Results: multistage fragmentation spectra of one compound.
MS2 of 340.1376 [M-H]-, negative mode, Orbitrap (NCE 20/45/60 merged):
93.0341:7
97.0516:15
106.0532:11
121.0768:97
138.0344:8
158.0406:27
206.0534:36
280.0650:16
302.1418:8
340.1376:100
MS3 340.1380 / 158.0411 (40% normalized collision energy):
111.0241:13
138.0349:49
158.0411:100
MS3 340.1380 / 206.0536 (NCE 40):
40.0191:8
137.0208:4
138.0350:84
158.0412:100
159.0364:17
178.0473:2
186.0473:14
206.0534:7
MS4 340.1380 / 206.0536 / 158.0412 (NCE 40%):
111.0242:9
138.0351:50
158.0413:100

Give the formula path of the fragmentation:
C18H16F2N5-, minus C8H11FN4 gives C10H5FN-
C18H16F2N5-, minus C8H10N2 gives C10H6F2N3-, minus FHN2 gives C10H5FN-
- Molecular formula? C18H17F2N5
- Proposed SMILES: Fc1cccc(F)c1-c1ccc(N2CCC(c3ncc[nH]3)CC2)nn1
